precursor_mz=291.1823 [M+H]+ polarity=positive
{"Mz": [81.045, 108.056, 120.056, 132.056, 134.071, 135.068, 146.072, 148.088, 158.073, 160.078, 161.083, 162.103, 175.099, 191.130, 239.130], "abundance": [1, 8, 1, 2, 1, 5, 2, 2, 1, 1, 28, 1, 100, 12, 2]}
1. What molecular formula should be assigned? C15H22N4O2
2. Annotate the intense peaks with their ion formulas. 191.130 C10H15N4+, 175.099 C9H11N4+, 161.083 C8H9N4+, 135.068 C6H7N4+
3. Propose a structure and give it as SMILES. CC(C)(C)c1cc2c(NC3CC(O)C(O)C3)nccn2n1
4. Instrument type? Bruker timsTOF Pro 2
5. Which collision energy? 60 eV
6. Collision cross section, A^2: 180.4
